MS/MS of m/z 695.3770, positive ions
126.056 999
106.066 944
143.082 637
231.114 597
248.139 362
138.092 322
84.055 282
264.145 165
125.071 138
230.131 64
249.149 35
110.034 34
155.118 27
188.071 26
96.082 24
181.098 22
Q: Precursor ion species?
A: [2M+H]+
Q: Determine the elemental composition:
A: C18H25N3O4
Q: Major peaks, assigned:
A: 143.082 C6H11N2O2+; 126.056 C6H8NO2+; 106.066 C7H8N+
Q: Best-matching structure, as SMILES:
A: CC(C)(C)OC(=O)NCCNC(=O)C1CC(=O)N(c2ccccc2)C1
Q: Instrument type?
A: Bruker timsTOF Pro 2
Q: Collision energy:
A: 60 eV
Q: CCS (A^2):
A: 263.4
